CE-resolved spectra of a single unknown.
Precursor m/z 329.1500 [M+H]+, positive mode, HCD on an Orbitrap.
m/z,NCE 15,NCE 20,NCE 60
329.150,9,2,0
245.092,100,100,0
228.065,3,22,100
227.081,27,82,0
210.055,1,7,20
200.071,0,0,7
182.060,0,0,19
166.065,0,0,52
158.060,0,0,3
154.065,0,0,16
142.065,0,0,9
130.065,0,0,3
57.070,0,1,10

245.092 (C13H13N2O3+) dominates at low energy and 228.065 (C13H10NO3+) at high energy.
1. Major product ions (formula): 245.092 C13H13N2O3+; 228.065 C13H10NO3+; 227.081 C13H11N2O2+; 210.055 C13H8NO2+; 182.060 C12H8NO+; 166.065 C12H8N+; 154.065 C11H8N+; 57.070 C4H9+
2. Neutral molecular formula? C18H20N2O4
3. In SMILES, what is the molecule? CC(C)CC(=O)n1cc(C(N)=O)c(=O)cc1C(O)c1ccccc1
